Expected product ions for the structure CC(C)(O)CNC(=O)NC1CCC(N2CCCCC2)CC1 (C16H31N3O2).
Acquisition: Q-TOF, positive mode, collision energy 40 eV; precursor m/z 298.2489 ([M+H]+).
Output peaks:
72.081 31 C4H10N+
79.054 3 C6H7+
81.070 22 C6H9+
84.081 4 C5H10N+
86.097 68 C5H12N+
98.097 15 C6H12N+
115.087 5 C5H11N2O+
124.113 4 C8H14N+
166.160 16 C11H20N+
183.186 15 C11H23N2+
195.150 7 C11H19N2O+
209.166 100 C12H21N2O+
280.238 8 C16H30N3O+
298.250 10 C16H32N3O2+
Ion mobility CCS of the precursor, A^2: 174.4
